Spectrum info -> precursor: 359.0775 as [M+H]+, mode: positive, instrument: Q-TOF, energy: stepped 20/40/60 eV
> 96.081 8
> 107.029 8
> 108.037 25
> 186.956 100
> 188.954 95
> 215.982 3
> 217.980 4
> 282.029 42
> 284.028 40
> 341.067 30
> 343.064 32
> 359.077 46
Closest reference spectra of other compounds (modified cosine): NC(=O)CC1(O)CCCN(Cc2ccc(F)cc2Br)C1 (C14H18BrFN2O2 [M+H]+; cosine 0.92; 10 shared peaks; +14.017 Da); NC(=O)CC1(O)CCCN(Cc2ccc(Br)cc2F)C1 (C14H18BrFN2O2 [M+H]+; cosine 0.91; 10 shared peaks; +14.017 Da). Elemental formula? C15H20BrFN2O2. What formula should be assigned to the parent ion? C15H21BrFN2O2+. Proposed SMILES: CNC(=O)CC1(O)CCCN(Cc2cccc(F)c2Br)C1.
